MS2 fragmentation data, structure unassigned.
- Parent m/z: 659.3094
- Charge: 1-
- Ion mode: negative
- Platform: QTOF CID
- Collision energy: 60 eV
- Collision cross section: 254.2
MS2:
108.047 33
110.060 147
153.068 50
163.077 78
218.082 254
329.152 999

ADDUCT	[2M-H]-
FORMULA	C18H22N2O4
SMILES	Cc1cccc(CC(CNC(=O)C2(C#N)CCOCC2)C(=O)O)c1
